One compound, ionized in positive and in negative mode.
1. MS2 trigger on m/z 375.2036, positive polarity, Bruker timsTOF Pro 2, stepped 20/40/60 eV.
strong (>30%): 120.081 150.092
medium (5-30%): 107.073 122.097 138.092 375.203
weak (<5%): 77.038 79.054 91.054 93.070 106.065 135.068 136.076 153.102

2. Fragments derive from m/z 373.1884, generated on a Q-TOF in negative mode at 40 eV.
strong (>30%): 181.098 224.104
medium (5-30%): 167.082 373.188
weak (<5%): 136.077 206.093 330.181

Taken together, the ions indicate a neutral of 374.1963 from 375.2036 as [M+H]+; 374.1957 from 373.1884 as [M-H]-.
formula	C19H26N4O4
fragments	from the [M+H]+ precursor, 150.092 C9H12NO+; 138.092 C8H12NO+; 122.097 C8H12N+; 120.081 C8H10N+; 107.073 C7H9N+
name	2-{2,4-dioxo-1,3-diazaspiro[4.5]decan-3-yl}-N-[(2-methoxy-4,6-dimethylpyridin-3-yl)methyl]acetamide
smiles	COc1nc(C)cc(C)c1CNC(=O)CN1C(=O)NC2(CCCCC2)C1=O
